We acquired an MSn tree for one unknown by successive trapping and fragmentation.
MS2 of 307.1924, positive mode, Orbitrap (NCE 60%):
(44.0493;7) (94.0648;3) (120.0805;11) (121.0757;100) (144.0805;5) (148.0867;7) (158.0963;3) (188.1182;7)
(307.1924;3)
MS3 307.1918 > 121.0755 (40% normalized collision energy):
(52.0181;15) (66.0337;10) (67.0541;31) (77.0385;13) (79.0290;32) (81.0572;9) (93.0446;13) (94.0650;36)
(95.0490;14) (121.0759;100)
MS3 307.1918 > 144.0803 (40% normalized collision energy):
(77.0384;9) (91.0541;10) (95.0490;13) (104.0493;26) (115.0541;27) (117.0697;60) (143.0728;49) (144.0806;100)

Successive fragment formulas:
C19H23N4+ -(C12H14N2)-> C7H9N2+
C19H23N4+ -(C9H13N3)-> C10H10N+
Which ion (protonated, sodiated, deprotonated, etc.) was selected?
[M+H]+
Elemental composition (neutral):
C19H22N4
Proper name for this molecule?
4-cyclopropyl-6-{5-phenyl-octahydropyrrolo[3,4-c]pyrrol-2-yl}pyrimidine
Report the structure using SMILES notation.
c1c(C2CC2)ncnc1N1CC2CN(c3ccccc3)CC2C1
